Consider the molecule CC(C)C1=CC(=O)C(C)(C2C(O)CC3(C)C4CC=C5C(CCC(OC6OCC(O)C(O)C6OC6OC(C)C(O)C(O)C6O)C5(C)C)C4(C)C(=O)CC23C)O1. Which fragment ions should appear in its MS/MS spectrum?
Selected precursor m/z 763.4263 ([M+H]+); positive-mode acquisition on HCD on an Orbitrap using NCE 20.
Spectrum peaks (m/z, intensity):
135.0799 (3.5)
175.1476 (2.0)
277.1432 (3.3)
309.2212 (5.9)
431.2942 (2.2)
449.3048 (16.0)
467.3151 (24.8)
485.3256 (100.0)
